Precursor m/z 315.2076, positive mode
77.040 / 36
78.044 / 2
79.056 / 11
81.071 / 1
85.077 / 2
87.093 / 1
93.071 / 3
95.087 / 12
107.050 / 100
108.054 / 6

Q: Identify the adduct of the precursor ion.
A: [M+H]+
Q: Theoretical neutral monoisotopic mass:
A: 314.1994
Q: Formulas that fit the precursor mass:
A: C19H26N2O2 (+2.8 ppm), C9H27FN8OS (-3.0 ppm), C24H26 (-10.0 ppm); 19 CHNOPSFCl formulas within 10 ppm
Q: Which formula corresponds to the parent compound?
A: C19H26N2O2
Q: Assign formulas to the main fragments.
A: 107.050 C7H7O+, 95.087 C7H11+, 79.056 C6H7+, 77.040 C6H5+
Q: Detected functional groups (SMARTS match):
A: amide; phenol; tertiary amine; benzene ring; piperazine
Q: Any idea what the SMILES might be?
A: O=C(CC1=CCCCC1)N1CCN(Cc2cccc(O)c2)CC1
Q: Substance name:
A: 2-(cyclohex-1-en-1-yl)-1-{4-[(3-hydroxyphenyl)methyl]piperazin-1-yl}ethan-1-one
Q: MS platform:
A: Bruker timsTOF Pro 2
Q: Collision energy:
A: 60 eV
Q: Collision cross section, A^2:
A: 183.7
